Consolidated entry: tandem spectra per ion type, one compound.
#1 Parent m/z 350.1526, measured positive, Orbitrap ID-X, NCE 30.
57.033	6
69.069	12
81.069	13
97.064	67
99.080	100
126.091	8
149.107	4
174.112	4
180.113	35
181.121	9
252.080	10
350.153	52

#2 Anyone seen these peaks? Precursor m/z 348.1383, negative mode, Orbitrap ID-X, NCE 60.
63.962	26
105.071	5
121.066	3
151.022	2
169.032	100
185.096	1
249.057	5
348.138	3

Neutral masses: 349.1453 from 350.1526 as [M+H]+, 349.1456 from 348.1383 as [M-H]-.
Which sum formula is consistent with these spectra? C17H23N3O3S
Assign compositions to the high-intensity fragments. from the [M+H]+ precursor, 180.113 C9H14N3O+, 99.080 C6H11O+, 97.064 C6H9O+, 81.069 C6H9+, 69.069 C5H9+
Identify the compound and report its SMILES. Cc1ccc(C)cc1S(=O)(=O)Nc1cnn(CC2CCOCC2)c1
